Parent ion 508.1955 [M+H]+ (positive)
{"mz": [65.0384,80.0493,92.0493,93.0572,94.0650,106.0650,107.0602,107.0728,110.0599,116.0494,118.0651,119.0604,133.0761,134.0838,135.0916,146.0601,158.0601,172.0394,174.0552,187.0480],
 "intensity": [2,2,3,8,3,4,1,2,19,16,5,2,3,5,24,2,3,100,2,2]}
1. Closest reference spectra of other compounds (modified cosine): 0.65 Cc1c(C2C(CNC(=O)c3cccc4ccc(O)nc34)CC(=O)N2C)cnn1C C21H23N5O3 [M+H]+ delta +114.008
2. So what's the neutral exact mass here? 507.1882
3. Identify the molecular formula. C27H24F3N5O2
4. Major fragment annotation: 172.0394 C10H6NO2+, 135.0916 C8H11N2+, 118.0651 C8H8N+, 116.0494 C8H6N+, 106.0650 C7H8N+
5. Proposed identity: SPHINX31
6. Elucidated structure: c1ccnc(CN2CCN(c3ccc(C(F)(F)F)cc3NC(=O)c3ccc(-c4ccncc4)o3)CC2)c1
7. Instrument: Orbitrap ID-X
8. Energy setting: NCE 60%
